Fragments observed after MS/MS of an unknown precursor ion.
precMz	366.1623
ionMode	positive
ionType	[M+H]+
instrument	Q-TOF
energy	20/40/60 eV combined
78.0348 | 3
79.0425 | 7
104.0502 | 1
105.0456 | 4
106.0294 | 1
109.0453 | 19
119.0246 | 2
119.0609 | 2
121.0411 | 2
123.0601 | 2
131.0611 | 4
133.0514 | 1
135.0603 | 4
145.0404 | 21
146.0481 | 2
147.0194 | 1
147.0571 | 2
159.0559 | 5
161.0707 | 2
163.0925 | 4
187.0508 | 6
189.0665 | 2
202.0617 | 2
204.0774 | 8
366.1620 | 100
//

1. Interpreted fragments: 204.0774 C10H10N3O2+, 187.0508 C10H7N2O2+, 109.0453 C7H6F+
2. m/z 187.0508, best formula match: C10H7N2O2+
3. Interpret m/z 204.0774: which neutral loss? C11H11F
4. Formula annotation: C21H20FN3O2
5. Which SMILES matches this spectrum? Cc1onc(-c2cccnc2)c1C(=O)NCC1(Cc2ccc(F)cc2)CC1
